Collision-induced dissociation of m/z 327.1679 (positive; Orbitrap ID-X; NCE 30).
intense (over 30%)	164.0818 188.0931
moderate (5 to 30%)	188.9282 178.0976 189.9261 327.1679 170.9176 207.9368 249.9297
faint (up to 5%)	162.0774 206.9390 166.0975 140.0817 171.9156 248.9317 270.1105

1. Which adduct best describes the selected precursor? [M+H]+
2. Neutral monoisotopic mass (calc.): 326.1604
3. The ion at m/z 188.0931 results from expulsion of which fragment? C6H9N3O
4. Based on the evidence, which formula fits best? C15H18N8O
5. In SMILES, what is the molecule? Cc1nnc2ccc(N3CC(N(C)c4nccn(C)c4=O)C3)nn12
